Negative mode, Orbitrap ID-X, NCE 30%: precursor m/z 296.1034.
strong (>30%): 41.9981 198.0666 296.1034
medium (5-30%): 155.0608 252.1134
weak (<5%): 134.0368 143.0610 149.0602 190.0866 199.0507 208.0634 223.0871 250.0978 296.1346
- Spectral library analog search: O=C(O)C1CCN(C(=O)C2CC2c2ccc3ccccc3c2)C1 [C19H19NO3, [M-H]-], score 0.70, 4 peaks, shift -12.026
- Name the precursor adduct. [M-H]-
- Candidate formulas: C10H16N7O2P (+1.2 ppm), C14H17F2N3S (-1.5 ppm), C11H24ClN3S2 (+2.2 ppm), C16H15N3O3 (-2.2 ppm); 16 CHNOPSFCl formulas within 5 ppm
- Empirical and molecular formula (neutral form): C16H15N3O3
- Exercise: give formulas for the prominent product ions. 198.0666 C11H8N3O-, 155.0608 C10H7N2-, 41.9981 CNO-
- Going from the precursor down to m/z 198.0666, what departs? C5H6O2
- Best-matching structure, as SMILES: O=C(NCC1(C(=O)O)CC1)c1ccc(-c2ccccn2)nc1
